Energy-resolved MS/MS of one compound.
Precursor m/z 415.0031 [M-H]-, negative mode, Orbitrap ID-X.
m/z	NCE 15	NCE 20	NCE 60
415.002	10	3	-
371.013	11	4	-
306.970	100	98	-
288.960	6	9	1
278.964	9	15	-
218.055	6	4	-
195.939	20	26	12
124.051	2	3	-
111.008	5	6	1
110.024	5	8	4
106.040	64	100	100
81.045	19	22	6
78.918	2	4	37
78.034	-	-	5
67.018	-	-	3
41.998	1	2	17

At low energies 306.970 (C12H8BrN2O3-) dominates the spectrum; 106.040 (C5H4N3-) does so at high energies.
Identify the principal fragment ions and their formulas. 371.013 C16H12BrN4O2-, 306.970 C12H8BrN2O3-, 106.040 C5H4N3-, 81.045 C4H5N2-, 78.918 Br-, 41.998 CNO-
What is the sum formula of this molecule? C17H13BrN4O4
SMILES: Cc1cc(C(=O)NN=Cc2cc(Br)ccc2OC(=O)c2ccco2)n[nH]1
